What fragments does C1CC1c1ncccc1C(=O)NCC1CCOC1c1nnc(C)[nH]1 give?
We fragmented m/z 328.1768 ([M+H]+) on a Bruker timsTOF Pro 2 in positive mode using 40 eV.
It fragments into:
• 91.054 10
• 112.051 7 (C4H6N3O+)
• 117.058 19 (C8H7N+)
• 118.065 44 (C8H8N+)
• 136.087 22 (C7H10N3+)
• 138.103 6 (C7H12N3+)
• 146.060 100 (C9H8NO+)
• 148.087 8 (C8H10N3+)
• 163.088 7 (C9H11N2O+)
• 166.098 40 (C8H12N3O+)
• 175.087 9 (C10H11N2O+)
CCS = 181.0
